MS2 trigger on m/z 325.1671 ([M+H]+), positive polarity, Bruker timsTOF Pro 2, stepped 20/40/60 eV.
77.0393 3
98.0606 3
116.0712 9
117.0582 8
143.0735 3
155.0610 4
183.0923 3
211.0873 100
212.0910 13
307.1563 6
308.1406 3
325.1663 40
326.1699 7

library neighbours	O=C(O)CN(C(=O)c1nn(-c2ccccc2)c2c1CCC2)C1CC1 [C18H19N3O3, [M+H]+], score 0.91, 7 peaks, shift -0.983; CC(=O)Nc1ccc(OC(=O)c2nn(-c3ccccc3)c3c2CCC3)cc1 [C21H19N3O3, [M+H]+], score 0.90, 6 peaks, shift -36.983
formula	C18H20N4O2
diagnostic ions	77.0393 = phenyl
smiles	C1CCc2c(C(=O)N3CC(CC(N)=O)C3)nn(-c3ccccc3)c21
name	2-(1-{1-phenyl-1H,4H,5H,6H-cyclopenta[c]pyrazole-3-carbonyl}azetidin-3-yl)acetamide
